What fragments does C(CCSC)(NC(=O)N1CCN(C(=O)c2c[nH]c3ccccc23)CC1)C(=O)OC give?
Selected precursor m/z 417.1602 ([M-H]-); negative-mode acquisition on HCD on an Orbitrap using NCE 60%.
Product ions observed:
46.9955 64
116.0498 195
143.0369 20
173.0711 37
228.1133 999
